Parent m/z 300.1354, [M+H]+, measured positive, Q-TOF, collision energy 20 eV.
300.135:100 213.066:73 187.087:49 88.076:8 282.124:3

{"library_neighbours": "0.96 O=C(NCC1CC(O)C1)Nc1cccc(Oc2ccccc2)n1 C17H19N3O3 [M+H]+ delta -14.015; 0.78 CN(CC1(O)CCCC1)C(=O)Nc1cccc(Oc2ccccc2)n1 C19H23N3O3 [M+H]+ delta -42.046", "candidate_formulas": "C16H17N3O3 (+3.8 ppm), C14H19F2N3S (+4.5 ppm), C13H18F5NO (-9.1 ppm); 31 CHNOPSFCl formulas within 10 ppm", "formula": "C16H17N3O3", "smiles": "C1C(O)CC1NC(=O)Nc1cccc(Oc2ccccc2)n1", "name": "1-(6-phenoxypyridin-2-yl)-3-[(1s,3s)-3-hydroxycyclobutyl]urea"}
